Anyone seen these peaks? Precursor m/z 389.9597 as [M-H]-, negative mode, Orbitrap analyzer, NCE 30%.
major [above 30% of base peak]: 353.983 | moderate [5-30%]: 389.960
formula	C17H8Cl3N3O2
fragments	353.983 C17H6Cl2N3O2-
rdbe	14
name	Ciliobrevin D
smiles	N#CC(=C(O)c1ccc(Cl)cc1Cl)c1nc2cc(Cl)ccc2c(=O)[nH]1
